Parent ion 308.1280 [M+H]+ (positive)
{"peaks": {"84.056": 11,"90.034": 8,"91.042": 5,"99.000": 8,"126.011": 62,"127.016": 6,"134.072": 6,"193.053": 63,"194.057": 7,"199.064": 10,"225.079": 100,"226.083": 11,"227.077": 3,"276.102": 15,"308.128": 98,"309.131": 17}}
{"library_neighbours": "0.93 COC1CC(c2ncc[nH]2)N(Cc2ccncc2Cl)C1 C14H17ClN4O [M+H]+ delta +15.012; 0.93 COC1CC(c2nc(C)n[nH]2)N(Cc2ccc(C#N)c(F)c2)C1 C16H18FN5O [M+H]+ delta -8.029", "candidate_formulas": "C17H19F2NS (+0.3 ppm), C19H17NO3 (-0.4 ppm), C14H18ClN5O (+2.4 ppm), C8H20ClF2N5O3 (-5.0 ppm); 39 CHNOPSFCl formulas within 10 ppm", "formula": "C14H18ClN5O", "smiles": "COC1CC(c2nc(C)n[nH]2)N(Cc2ccncc2Cl)C1", "name": "3-chloro-4-{[(2S,4R)-4-methoxy-2-(3-methyl-1H-1,2,4-triazol-5-yl)pyrrolidin-1-yl]methyl}pyridine", "instrument": "Bruker timsTOF Pro 2", "collision_energy": "stepped 20/40/60 eV"}
